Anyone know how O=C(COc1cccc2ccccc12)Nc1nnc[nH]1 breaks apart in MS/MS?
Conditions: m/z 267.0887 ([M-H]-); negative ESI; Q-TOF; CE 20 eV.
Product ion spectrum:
dominant, above 30% of base peak: m/z 123.031 [C4H3N4O-], 143.050 [C10H7O-], 209.084, 267.090 [C14H11N4O2-]
intermediate, 5-30%: m/z 183.045 [C12H7O2-]
minor, below 5%: m/z 83.036 [C2H3N4-], 109.015 [C3HN4O-], 224.084
CCS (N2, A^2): 164.2
